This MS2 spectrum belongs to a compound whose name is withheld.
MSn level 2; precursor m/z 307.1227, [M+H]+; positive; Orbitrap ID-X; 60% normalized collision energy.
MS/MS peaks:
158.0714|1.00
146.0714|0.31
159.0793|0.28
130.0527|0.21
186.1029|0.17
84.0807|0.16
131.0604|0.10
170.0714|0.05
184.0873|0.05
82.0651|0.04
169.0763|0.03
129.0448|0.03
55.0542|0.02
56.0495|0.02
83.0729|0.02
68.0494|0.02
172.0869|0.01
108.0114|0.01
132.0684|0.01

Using [M+H]+, the arithmetic 307.1227 - 1.0073 gives 306.1154 Da for M.
Taking C14H18N4O2S from the 21 candidates at 5 ppm (+1.2 ppm error, RDBE 8).
Fragment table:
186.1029 C11H12N3+, loss of C3H7NO2S
159.0793 C9H9N3+, loss of C5H10NO2S
158.0714 C9H8N3+, loss of C5H11NO2S
146.0714 C8H8N3+, loss of C6H11NO2S
131.0604 C8H7N2+, loss of C6H12N2O2S
130.0527 C8H6N2+, loss of C6H13N2O2S
84.0807 C5H10N+, loss of C9H9N3O2S
Structural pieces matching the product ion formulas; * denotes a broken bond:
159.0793 *CNc1ncnc2ccccc12
158.0714 *CNc1ncnc2ccccc12
146.0714 *Nc1ncnc2ccccc12
131.0604 *c1ncnc2ccccc12
Note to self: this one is CS(=O)(=O)N1CCC(CNc2ncnc3ccccc23)C1, C14H18N4O2S.
Stereo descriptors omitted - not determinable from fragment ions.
